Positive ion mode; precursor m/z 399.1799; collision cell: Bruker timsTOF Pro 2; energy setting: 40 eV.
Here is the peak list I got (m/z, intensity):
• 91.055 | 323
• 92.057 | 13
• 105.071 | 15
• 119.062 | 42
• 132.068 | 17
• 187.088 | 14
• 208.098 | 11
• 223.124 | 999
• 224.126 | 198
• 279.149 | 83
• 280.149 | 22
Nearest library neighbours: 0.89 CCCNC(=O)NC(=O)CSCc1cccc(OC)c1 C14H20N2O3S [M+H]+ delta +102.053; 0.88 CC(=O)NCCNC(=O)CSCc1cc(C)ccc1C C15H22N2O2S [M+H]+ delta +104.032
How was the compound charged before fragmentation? [M+Na]+
Neutral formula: C22H24N4O2
Which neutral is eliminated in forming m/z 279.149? C4H5N2NaO
Functional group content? lactam, aniline nitrogen, benzene ring
Write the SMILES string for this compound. C1(C)CN(Cc2noc(CC)n2)c2ccccc2N(Cc2ccccc2)C1=O
So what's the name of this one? 1-benzyl-5-[(5-ethyl-1,2,4-oxadiazol-3-yl)methyl]-3-methyl-2,3,4,5-tetrahydro-1H-1,5-benzodiazepin-2-one
